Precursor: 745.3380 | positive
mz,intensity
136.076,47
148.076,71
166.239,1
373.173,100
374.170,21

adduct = [2M+H]+
formula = C21H22F2N2O2
fragments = 373.173 C21H23F2N2O2+, 148.076 C9H10NO+, 136.076 C8H10NO+
rdbe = 11
smiles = CC(=O)Nc1ccc(CNC(=O)C2(c3cc(F)cc(F)c3)CCCC2)cc1
instrument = Bruker timsTOF Pro 2
collision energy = 40 eV
ccs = 252.2
